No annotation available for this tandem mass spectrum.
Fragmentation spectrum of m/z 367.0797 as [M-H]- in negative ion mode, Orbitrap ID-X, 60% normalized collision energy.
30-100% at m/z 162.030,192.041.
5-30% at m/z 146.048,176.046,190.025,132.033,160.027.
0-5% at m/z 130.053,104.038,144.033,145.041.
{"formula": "C16H12N6O5", "smiles": "O=[N+]([O-])c1ccc2nc(COCc3nc4ccc([N+](=O)[O-])cc4[nH]3)[nH]c2c1"}
